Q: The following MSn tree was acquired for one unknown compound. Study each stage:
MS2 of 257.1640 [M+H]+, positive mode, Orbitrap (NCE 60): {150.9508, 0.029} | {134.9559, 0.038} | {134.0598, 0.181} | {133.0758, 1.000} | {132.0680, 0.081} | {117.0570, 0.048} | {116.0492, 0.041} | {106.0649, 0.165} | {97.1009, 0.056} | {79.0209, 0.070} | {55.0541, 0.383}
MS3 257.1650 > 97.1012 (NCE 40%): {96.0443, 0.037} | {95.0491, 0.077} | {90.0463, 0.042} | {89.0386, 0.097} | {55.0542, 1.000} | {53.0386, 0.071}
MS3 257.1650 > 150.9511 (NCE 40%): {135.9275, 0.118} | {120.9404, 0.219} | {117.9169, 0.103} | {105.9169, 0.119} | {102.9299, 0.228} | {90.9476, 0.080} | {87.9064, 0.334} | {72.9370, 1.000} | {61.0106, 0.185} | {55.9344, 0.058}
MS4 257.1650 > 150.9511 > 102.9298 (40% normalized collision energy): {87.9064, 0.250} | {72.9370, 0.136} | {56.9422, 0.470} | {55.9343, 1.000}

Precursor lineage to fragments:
C16H21N2O+ -(C9H8N2O)-> C7H13+
Formula	C16H20N2O
Smiles	O=C(CC1CCCCC1)Nc1cccc2[nH]ccc12
